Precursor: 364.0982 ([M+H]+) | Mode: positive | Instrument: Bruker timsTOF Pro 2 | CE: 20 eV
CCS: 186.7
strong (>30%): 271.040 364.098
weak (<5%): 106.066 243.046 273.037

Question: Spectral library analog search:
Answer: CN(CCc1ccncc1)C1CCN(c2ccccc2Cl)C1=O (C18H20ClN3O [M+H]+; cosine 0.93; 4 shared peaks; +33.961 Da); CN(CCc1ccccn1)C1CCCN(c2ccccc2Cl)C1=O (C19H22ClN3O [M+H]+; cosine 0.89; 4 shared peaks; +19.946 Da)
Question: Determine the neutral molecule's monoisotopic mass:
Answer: 363.0905
Question: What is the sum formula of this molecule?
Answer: C18H19Cl2N3O
Question: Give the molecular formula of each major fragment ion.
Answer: 271.040 C12H13Cl2N2O+; 243.046 C11H13Cl2N2+; 106.066 C7H8N+
Question: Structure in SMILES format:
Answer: CN(CCc1ccccn1)C1CCN(c2ccc(Cl)c(Cl)c2)C1=O
